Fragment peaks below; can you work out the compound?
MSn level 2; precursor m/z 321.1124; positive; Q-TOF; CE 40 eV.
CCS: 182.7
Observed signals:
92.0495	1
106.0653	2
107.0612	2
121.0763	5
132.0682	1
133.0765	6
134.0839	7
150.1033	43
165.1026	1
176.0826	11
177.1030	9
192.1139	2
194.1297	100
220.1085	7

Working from [M+H]+: M = 321.1124 - 1.0073 = 320.1051 Da.
formula_candidates=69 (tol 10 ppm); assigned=C15H17ClN4O2; error=+3.5 ppm; rdbe=9
Reading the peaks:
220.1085 C11H14N3O2+, loss of C4H4ClN
194.1297 C10H16N3O+, loss of C5H2ClNO
177.1030 C10H13N2O+, loss of C5H5ClN2O
176.0826 C9H10N3O+, loss of C6H8ClNO
150.1033 C8H12N3+, loss of C7H6ClNO2
134.0839 C8H10N2+, loss of C7H8ClN2O2
133.0765 C8H9N2+, loss of C7H9ClN2O2
Annotation: c1cc(CNC(=O)c2cc(Cl)c[nH]2)cnc1N1CCOCC1, C15H17ClN4O2
